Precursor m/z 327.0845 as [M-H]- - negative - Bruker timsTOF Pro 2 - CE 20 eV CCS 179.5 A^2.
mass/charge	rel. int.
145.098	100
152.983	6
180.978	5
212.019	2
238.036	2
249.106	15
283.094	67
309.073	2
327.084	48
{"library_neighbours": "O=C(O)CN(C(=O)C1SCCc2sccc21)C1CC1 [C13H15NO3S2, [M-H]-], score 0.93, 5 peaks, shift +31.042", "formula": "C14H20N2O3S2", "groups": "carboxylic acid, amide, tertiary amine, thioether, thiophene", "smiles": "CN(C)CCN(CC(=O)O)C(=O)C1SCCc2sccc21"}
